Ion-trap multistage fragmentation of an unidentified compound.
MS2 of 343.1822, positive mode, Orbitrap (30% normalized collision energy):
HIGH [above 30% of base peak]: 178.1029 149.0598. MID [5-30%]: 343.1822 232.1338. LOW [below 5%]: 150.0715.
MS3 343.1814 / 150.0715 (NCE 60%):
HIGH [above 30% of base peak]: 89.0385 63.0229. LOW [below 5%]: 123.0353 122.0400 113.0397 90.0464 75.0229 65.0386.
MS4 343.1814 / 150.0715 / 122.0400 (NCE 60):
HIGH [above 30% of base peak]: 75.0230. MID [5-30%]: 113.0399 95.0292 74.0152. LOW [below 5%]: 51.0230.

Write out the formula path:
C20H24FN2O2+, minus C11H15NO2 gives C9H9FN+, minus C2H4 gives C7H5FN+
Q: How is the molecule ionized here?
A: [M+H]+
Q: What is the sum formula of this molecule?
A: C20H23FN2O2
Q: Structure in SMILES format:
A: COCc1ccc(C(=O)NC2CCCN(c3ccccc3F)C2)cc1
